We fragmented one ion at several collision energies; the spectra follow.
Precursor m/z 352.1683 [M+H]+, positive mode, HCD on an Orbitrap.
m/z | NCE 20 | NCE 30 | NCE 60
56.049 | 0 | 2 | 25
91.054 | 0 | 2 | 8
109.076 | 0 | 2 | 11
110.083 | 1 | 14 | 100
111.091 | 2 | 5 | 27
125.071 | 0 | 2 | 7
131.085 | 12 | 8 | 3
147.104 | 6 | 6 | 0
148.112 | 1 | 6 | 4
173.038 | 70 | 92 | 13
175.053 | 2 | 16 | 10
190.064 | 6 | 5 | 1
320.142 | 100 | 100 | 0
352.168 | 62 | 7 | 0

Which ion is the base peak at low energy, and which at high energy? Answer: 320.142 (C16H22N3O2S+) and 110.083 (C6H10N2+), respectively.
For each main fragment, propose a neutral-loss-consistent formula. 320.142 C16H22N3O2S+; 175.053 C6H11N2O2S+; 173.038 C6H9N2O2S+; 131.085 C10H11+; 111.091 C6H11N2+; 110.083 C6H10N2+; 109.076 C6H9N2+. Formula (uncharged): C17H25N3O3S. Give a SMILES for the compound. CCC(CNS(=O)(=O)c1c(C)nn(C)c1C)(OC)c1ccccc1.
